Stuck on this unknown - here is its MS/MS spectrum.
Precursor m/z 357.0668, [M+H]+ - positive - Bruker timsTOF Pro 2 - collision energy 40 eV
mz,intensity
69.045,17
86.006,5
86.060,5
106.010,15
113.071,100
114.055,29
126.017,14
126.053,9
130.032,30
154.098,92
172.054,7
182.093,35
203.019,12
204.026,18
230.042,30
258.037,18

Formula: C11H15F3N4O2S2
Smiles: CC(Sc1nnc(N2CCOCC2)s1)C(=O)NCC(F)(F)F
